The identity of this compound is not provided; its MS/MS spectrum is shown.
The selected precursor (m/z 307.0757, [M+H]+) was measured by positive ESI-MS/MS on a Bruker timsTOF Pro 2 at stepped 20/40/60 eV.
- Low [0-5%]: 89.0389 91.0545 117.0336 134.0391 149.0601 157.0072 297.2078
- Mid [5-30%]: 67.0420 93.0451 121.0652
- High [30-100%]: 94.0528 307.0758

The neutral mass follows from [M+H]+ as 307.0757 - 1.0073 = 306.0684 Da.
72 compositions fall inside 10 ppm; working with C14H14N2O4S (+3.3 ppm; RDBE 9).
Main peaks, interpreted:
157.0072 C5H5N2O2S+, loss of C9H10O2
149.0601 C9H9O2+, loss of C5H6N2O2S
121.0652 C8H9O+, loss of C6H6N2O3S
94.0528 C5H6N2+, loss of C9H9O4S
93.0451 C5H5N2+, loss of C9H10O4S
91.0545 C7H7+, loss of C7H8N2O4S
89.0389 C7H5+, loss of C7H10N2O4S
Give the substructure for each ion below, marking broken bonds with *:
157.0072 *S(=O)(=O)Nc1ccncc1
149.0601 *c1ccc(C(=O)OC)cc1C
121.0652 *C(=O)c1ccc(*)c(C)c1
94.0528 *Nc1ccncc1
The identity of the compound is COC(=O)c1ccc(S(=O)(=O)Nc2ccncc2)c(C)c1, formula C14H14N2O4S.
